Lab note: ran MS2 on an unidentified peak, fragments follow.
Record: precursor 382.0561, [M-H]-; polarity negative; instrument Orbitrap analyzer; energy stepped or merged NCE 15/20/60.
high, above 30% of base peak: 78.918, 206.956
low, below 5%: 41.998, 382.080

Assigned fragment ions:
206.956 C8H4BrN2-; 78.918 Br-
Loss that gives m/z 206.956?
C11H13NO
Characteristic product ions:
78.918 = bromide
Which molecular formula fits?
C19H18BrN3O
Double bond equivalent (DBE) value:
12
Translate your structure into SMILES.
CCCC(NC(=O)C(C#N)=Cc1cccc(Br)n1)c1ccccc1
